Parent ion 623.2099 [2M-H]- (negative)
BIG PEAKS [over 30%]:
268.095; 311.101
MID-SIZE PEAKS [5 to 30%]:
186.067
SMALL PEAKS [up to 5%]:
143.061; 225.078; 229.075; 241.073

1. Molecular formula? C13H12N8O2
2. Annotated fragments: 311.101 C13H11N8O2-; 268.095 C12H10N7O-; 241.073 C12H9N4O2-; 225.078 C12H9N4O-; 186.067 C10H8N3O-
3. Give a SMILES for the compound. C(N)(=O)c1cc(C(=O)NCc2nnn[nH]2)nn1-c1ccccc1
4. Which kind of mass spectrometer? Bruker timsTOF Pro 2
5. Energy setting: 40 eV
6. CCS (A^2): 242.3
